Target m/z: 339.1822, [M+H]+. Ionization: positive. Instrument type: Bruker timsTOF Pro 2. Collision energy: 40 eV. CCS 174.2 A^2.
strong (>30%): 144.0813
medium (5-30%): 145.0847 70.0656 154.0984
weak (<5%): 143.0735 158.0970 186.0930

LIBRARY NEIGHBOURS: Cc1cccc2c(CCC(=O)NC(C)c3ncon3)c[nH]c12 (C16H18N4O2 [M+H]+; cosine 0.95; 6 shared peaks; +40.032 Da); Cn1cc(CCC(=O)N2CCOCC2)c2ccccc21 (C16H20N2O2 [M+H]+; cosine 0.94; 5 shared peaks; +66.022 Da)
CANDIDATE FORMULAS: C16H31FO2S2 (-0.1 ppm), C19H22N4O2 (+1.9 ppm), C13H24F2N4O4 (-4.8 ppm), C16H32ClO3P (-8.4 ppm); 39 CHNOPSFCl formulas within 10 ppm
FORMULA: C19H22N4O2
DIAGNOSTIC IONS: 70.0656 = pyrrolinium (proline/pyrrolidine immonium)
RDBE: 11
SMILES: Cc1nc(C2CCCN2C(=O)CCc2c[nH]c3c(C)cccc23)no1
